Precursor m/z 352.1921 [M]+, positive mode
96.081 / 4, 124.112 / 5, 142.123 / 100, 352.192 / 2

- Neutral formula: C22H26NO3+
- Report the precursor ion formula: C22H26NO3+
- Which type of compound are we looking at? Benzene and substituted derivatives / Diphenylmethanes
- Structure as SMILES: C[N+]12CCC(CC1)C(OC(=O)C(O)(c1ccccc1)c1ccccc1)C2
- Instrument: Orbitrap ID-X
- CE: 45% (normalized)
